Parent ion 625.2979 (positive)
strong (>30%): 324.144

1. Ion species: [2M+Na]+
2. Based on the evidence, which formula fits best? C15H19N5O2
3. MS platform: Bruker timsTOF Pro 2
4. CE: 60 eV
5. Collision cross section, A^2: 239.0
